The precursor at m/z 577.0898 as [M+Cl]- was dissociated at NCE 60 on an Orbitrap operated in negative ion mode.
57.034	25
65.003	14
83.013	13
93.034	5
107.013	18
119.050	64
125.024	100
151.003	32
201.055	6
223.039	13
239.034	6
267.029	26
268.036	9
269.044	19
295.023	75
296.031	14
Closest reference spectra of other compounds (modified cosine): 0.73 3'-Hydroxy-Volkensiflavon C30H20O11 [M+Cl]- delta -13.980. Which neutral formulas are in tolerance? C17H24ClF5N4O8 (+0.2 ppm), C30H22O10 (-1.7 ppm), C17H25F6N4O5PS (+3.0 ppm), C21H19ClN10O6 (+4.9 ppm); 348 CHNOPSFCl formulas within 5 ppm. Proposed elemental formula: C30H22O10. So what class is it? Phenylpropanoids and polyketides > Flavonoids > Biflavonoids and polyflavonoids. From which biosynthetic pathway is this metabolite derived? Shikimates and Phenylpropanoids > Flavonoids. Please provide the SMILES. O=C1CC(c2ccc(O)cc2)Oc2c1c(O)cc(O)c2C1C(=O)c2c(O)cc(O)cc2OC1c1ccc(O)cc1. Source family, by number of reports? Clusiaceae.
